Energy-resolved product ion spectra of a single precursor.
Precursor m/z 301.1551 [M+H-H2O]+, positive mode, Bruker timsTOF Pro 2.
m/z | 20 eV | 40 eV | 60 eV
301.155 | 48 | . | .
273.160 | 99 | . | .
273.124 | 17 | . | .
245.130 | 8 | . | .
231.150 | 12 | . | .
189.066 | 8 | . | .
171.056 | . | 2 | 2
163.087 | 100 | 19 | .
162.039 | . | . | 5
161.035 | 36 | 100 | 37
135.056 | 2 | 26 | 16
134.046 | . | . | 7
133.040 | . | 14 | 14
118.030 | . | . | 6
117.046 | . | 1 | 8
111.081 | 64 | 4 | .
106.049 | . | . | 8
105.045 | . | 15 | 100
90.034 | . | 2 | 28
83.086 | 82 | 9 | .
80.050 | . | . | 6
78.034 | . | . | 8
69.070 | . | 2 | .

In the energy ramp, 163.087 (C9H11N2O+) starts as the base peak and 105.045 (C6H5N2+) ends as it.
Fragments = 273.160 C16H21N2O2+; 273.124 C15H17N2O3+; 231.150 C14H19N2O+; 163.087 C9H11N2O+; 161.035 C8H5N2O2+; 135.056 C7H7N2O+; 133.040 C7H5N2O+; 111.081 C7H11O+
Formula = C17H22N2O4
Smiles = CCC(CC)(CC(=O)Nc1cc(C#N)ccc1OCC)C(=O)O
